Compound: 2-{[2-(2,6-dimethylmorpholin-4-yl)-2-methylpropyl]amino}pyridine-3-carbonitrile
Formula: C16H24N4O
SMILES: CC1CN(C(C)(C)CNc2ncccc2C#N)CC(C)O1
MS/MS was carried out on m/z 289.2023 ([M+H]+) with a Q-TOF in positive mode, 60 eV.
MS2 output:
Tall (over 30%): 98.097 [C6H12N+] 103.030 [C6H3N2+] 120.056 [C6H6N3+] 159.080
Medium (5 to 30%): 105.045 [C6H5N2+] 131.061
